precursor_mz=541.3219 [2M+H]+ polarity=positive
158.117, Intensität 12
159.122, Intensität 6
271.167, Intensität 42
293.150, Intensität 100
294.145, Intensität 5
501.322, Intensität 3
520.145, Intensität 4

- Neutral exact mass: 270.1580
- Neutral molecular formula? C13H22N2O4
- Translate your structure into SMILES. CC(=O)N(C)CC(=O)N1CCCCC1CCC(=O)O
- MS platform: Bruker timsTOF Pro 2
- CE: stepped 20/40/60 eV
- Collision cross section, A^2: 216.4
